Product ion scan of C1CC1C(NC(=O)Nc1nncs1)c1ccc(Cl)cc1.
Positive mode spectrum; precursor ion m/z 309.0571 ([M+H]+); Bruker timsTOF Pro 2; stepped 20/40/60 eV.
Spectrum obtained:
102.0129;100.0 [C2H4N3S+] 165.0476;72.7 130.0786;42.8 [C10H10+] 129.0710;35.4 [C10H9+] 125.0163;33.2 309.0581;16.8 [C13H14ClN4OS+] 115.0553;12.9 [C9H7+] 128.0630;12.1 [C10H8+] 127.0554;4.6 [C10H7+] 127.9923;4.5 182.0740;2.8 89.0391;2.1 [C7H5+].
